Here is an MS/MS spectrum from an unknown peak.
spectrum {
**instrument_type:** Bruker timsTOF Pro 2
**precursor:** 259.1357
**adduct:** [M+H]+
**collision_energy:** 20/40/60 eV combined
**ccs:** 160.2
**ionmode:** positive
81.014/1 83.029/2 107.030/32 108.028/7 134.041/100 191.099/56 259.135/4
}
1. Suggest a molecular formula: C14H15FN4
2. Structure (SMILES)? CC(Cn1cccn1)NCc1cc(C#N)ccc1F
